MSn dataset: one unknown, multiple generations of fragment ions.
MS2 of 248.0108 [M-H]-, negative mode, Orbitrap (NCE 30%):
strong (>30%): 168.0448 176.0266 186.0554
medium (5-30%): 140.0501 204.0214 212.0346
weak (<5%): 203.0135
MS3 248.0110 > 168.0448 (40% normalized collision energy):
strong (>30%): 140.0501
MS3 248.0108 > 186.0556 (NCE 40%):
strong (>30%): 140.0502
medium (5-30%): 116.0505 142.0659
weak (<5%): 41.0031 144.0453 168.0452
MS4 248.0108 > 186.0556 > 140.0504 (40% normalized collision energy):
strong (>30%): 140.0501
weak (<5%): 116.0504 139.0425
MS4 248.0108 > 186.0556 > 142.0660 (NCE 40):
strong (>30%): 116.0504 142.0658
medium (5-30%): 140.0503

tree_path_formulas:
C12H7ClNO3- -(CHClO2)-> C11H6NO-
- What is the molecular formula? C12H8ClNO3
- SMILES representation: O=C(O)c1ccc(=O)n(-c2cccc(Cl)c2)c1
